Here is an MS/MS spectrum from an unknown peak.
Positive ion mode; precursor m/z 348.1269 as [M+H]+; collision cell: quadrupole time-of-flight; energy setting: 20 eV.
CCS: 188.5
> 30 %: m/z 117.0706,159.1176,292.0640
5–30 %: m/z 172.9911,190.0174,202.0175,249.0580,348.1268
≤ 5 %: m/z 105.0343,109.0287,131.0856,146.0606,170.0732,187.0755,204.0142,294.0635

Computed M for [M+H]+: 348.1269 - 1.0073 = 347.1196
We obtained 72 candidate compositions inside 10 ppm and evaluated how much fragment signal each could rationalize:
C18H21NO4S +1.4 ppm, 99%
C21H18ClN3 +2.0 ppm, 93%
C16H23F2NOS2 +2.0 ppm, 96%
C20H23Cl2N -3.3 ppm, 93%
C15H19F2NO6 +4.6 ppm, 97%
With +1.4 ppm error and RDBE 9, C18H21NO4S fits the fragments better than the alternatives.
Fragment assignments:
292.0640 C14H14NO4S+, loss of C4H8
202.0175 C7H8NO4S+, loss of C11H14
190.0174 C6H8NO4S+, loss of C12H14
172.9911 C6H5O4S+, loss of C12H17N
159.1176 C12H15+, loss of C6H7NO4S
117.0706 C9H9+, loss of C9H13NO4S
Assigned: N-[(2,2-dimethyl-1-phenylcyclopropyl)methyl]-5-methanesulfonylfuran-2-carboxamide / C18H21NO4S / CC1(C)CC1(CNC(=O)c1ccc(S(C)(=O)=O)o1)c1ccccc1
